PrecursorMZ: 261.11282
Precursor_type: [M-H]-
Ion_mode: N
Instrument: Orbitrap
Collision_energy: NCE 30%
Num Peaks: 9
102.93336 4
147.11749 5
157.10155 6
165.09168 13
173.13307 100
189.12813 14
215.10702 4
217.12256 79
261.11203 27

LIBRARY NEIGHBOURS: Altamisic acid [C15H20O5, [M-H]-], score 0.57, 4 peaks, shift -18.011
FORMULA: C15H18O4
SMILES: C=C1C(=O)OCC2C(C(=O)O)=CC3CC(C)(C)CC132
NAME: pentalenolactone E
